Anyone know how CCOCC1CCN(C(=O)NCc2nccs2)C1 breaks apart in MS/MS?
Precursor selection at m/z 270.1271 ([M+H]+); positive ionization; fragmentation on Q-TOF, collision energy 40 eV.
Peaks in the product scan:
98.0063  1.000; 84.0814  0.188; 141.0122  0.138; 130.1231  0.136; 128.0712  0.038; 82.0661  0.023; 85.0658  0.022
CCS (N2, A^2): 162.9
